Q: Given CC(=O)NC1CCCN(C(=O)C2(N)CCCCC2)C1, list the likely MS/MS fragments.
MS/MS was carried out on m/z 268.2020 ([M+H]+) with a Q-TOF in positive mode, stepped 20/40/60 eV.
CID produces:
above 30% of base peak: [98.097 [C6H12N+],143.119 [C7H15N2O+]]
5-30%: [81.071 [C6H9+],84.081 [C5H10N+]]
below 5%: [79.055 [C6H7+],126.093 [C7H12NO+],268.202 [C14H26N3O2+]]
